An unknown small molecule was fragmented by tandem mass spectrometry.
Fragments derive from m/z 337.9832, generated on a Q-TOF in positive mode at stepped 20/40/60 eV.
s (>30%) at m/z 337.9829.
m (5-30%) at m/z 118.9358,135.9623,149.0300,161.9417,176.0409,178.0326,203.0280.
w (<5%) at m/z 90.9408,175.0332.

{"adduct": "[M+H]+", "formula": "C13H8ClN3O2S2", "smiles": "O=C(Nc1ccc(-c2nccs2)cc1)c1snc(O)c1Cl"}
